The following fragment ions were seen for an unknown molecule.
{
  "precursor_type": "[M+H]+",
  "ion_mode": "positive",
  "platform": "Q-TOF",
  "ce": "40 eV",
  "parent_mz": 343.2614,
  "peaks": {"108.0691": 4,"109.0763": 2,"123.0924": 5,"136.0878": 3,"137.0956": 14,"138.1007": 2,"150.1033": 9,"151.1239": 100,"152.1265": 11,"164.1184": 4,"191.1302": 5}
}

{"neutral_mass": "342.2532", "precursor_ion": "C19H31N6+", "fragments": "191.1302 C10H15N4+, 164.1184 C9H14N3+, 151.1239 C9H15N2+, 150.1033 C8H12N3+, 137.0956 C7H11N3+, 136.0878 C7H10N3+, 123.0924 C7H11N2+, 108.0691 C6H8N2+", "formula": "C19H30N6", "groups": "tertiary amine; aniline nitrogen; piperazine; pyrazole; pyrimidine", "smiles": "CCc1nn(C)c(CC)c1CN1CCN(c2cc(C)nc(C)n2)CC1"}
